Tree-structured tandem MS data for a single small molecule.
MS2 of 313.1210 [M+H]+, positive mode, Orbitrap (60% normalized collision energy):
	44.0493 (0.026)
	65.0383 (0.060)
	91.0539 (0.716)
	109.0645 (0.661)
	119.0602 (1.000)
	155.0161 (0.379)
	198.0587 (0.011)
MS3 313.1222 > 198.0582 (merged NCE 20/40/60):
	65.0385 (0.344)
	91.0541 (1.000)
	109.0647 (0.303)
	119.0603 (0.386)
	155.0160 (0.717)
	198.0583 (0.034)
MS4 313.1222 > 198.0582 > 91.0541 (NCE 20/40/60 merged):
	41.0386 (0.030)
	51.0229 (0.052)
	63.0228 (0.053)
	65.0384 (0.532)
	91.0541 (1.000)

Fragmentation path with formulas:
C14H21N2O4S+ -(C5H9NO2)-> C9H12NO2S+ -(C2H5NO2S)-> C7H7+
FORMULA	C14H20N2O4S
SMILES	Cc1ccc(S(=O)(=O)N(C)CC(=O)N2CCOCC2)cc1
